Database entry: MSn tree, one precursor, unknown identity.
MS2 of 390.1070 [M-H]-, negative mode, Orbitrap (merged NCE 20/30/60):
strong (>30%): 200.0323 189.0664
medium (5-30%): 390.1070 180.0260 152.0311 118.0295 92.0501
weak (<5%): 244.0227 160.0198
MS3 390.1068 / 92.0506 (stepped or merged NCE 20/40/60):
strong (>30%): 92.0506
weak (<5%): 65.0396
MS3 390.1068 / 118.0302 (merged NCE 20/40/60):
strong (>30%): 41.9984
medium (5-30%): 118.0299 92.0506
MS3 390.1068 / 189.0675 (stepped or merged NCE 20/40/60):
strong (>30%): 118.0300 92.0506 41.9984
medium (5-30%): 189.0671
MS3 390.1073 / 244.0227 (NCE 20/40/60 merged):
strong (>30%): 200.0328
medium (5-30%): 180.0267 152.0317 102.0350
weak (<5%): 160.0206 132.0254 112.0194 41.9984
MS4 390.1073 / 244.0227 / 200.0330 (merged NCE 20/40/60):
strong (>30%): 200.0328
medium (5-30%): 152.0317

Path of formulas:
C19H15F3N3O3-, minus C13H9F3N2O3 gives C6H6N-
C19H15F3N3O3-, minus C12H11F3N2O2 gives C7H4NO-
C19H15F3N3O3-, minus C9H6F3NO gives C10H9N2O2-
Empirical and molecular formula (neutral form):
C19H16F3N3O3
Canonical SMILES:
CCNC(=O)c1ccc(NC(=O)c2cc3c(C(F)(F)F)cc(C)nc3o2)cc1
